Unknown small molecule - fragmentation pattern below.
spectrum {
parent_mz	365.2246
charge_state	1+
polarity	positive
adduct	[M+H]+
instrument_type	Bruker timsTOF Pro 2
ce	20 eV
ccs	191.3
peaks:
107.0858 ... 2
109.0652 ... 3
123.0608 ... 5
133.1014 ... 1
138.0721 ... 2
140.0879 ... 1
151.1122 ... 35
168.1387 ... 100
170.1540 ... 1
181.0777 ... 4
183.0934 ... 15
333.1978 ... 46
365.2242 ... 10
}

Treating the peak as [M+H]+ leaves a neutral of 365.2246 - 1.0073 = 364.2173 Da.
Exam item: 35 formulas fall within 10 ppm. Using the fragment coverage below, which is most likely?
C13H29FN8OS +1.1 ppm, 98%
C20H29FN2O3 +3.0 ppm, 99%
C14H30FN6O2P +5.9 ppm, 98%
Assigned: C20H29FN2O3; ppm error +3.0; rings + double bonds 7.
Major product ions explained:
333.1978 C19H26FN2O2+, loss of methanol (CH4O)
183.0934 C9H12FN2O+, loss of C11H18O2
181.0777 C9H10FN2O+, loss of C11H20O2
168.1387 C10H18NO+, loss of C10H12FNO2
151.1122 C10H15O+, loss of C10H15FN2O2
123.0608 C8H8F+, loss of C12H22N2O3
Q: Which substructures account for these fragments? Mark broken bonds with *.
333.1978 *Cc1cc(CNC(=O)NC2CCC3(CCOCC3)CC2)ccc1F
183.0934 *Cc1cc(CNC(=O)N*)ccc1F
181.0777 *Cc1cc(CNC(=O)N*)ccc1F
168.1387 *NC1CCC2(CCOCC2)CC1
It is 3-{[4-fluoro-3-(methoxymethyl)phenyl]methyl}-1-{3-oxaspiro[5.5]undecan-9-yl}urea, C20H29FN2O3; SMILES string COCc1cc(CNC(=O)NC2CCC3(CCOCC3)CC2)ccc1F.
